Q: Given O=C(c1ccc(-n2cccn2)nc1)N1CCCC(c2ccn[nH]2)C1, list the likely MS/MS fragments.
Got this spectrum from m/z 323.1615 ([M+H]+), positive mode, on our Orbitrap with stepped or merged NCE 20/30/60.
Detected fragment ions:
strong (>30%): 172.050 [C9H6N3O+] 323.162 [C17H19N6O+]
medium (5-30%): 69.044 [C3H5N2+] 117.044 [C7H5N2+] 135.055 [C7H7N2O+] 144.055 [C8H6N3+]
weak (<5%): 90.033 [C6H4N+] 162.066 [C8H8N3O+] 178.098 [C9H12N3O+]
